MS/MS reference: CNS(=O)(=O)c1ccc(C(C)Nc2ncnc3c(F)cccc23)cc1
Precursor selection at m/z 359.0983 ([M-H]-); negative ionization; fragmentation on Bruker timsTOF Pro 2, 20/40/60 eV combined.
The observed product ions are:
strong (>30%): 266.073 359.097
medium (5-30%): 118.030 246.067 344.075
weak (<5%): 142.041
CCS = 190.3
